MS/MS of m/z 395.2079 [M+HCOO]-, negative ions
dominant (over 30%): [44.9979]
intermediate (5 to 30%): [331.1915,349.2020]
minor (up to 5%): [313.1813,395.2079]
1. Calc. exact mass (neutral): 350.2093
2. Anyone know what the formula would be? C20H30O5
3. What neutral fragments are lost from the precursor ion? CH2O2 (formic acid from the adduct) to 349.2020
4. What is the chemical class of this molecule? Diterpenoids
5. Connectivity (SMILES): C=C1C(=O)C23C(O)CC4C(C)(C)CCC(O)C4(CO)C2CCC1C3O
6. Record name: kamebakaurin
7. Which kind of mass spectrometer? Orbitrap ID-X
8. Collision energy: NCE 30%
